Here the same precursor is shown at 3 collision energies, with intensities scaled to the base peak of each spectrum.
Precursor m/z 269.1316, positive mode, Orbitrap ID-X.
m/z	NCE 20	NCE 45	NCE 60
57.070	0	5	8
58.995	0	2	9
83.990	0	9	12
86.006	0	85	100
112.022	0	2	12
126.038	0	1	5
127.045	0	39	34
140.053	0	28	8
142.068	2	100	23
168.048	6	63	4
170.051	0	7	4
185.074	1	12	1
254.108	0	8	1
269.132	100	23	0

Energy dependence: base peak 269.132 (C13H21N2O2S+) at low CE -> 86.006 (C3H4NS+) at high CE.
adduct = [M+H]+
formula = C13H20N2O2S
smiles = C(=O)(NCC1CCCO1)c1cnc(C(C)(C)C)s1
